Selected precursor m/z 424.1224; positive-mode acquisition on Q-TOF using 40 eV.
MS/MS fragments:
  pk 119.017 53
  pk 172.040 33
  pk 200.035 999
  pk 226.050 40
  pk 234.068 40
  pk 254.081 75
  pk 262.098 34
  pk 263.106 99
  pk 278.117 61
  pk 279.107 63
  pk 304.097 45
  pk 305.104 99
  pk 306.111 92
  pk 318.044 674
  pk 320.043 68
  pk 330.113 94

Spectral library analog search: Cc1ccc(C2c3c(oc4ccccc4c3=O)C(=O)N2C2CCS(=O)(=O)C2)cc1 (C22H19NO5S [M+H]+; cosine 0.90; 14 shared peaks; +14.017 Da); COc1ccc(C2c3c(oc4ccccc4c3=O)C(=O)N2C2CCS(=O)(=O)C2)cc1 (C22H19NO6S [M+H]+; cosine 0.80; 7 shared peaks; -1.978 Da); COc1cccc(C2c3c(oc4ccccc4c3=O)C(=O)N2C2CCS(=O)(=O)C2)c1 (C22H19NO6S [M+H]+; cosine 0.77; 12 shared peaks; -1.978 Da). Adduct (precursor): [M+H]+. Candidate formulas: C15H25F4NO4S2 (-2.3 ppm), C23H21NO5S (+2.6 ppm), C16H16ClF2N9O (+4.0 ppm); 205 CHNOPSFCl formulas within 10 ppm. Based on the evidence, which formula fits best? C23H21NO5S. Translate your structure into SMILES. CCc1ccc(C2c3c(oc4ccccc4c3=O)C(=O)N2C2CCS(=O)(=O)C2)cc1.
